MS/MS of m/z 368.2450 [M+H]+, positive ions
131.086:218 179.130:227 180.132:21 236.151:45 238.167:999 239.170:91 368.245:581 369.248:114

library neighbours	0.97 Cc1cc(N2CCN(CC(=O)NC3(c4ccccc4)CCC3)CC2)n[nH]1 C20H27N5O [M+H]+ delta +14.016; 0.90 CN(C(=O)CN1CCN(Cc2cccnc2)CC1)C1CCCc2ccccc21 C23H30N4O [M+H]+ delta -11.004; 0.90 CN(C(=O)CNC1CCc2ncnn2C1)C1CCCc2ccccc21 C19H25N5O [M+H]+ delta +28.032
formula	C21H29N5O
precursor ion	C21H30N5O+
smiles	Cc1cc(N2CCN(CC(=O)N(C)C3CCCc4ccccc43)CC2)n[nH]1
instrument	Bruker timsTOF Pro 2
collision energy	20 eV
ccs	196.2
